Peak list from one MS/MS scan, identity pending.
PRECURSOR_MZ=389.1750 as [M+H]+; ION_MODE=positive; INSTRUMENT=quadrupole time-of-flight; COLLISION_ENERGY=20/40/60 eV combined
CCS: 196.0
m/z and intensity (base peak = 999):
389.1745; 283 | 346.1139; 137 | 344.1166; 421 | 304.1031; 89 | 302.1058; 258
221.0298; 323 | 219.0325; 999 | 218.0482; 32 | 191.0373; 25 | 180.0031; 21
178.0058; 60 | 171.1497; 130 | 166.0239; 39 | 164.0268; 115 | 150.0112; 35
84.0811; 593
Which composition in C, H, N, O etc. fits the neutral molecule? C20H25ClN4O2. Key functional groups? amide, benzene ring, piperidine, imidazole, aryl chloride. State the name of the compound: 2-{1-[2-(3-chlorophenyl)-5-methyl-1H-imidazole-4-carbonyl]piperidin-2-yl}-N-ethylacetamide. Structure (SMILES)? CCNC(=O)CC1CCCCN1C(=O)c1nc(-c2cccc(Cl)c2)[nH]c1C.
